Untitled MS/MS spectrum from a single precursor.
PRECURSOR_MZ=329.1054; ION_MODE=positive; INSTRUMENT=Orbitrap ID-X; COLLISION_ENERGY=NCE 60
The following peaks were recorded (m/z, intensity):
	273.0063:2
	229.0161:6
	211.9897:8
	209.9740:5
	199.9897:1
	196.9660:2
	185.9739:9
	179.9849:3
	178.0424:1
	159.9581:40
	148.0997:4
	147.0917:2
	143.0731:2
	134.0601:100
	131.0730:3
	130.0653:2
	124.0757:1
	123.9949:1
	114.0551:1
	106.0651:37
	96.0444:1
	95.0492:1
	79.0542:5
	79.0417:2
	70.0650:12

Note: [M+H]+ assumed; M = 329.1054 - 1.0073 = 328.0981 Da.
formula_candidates=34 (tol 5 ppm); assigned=C18H17ClN2O2; error=+0.8 ppm; rdbe=11
How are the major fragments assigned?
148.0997 C9H12N2+, loss of C9H6ClO2
134.0601 C8H8NO+, loss of C10H10ClNO
131.0730 C9H9N+, loss of C9H9ClNO2
106.0651 C7H8N+, loss of C11H10ClNO2
70.0650 C4H8N+, loss of C14H10ClNO2
These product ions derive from C1(=O)CCCN(C(=O)c2ccc(N)cc2C)c2ccc(Cl)cc21, molecular formula C18H17ClN2O2.
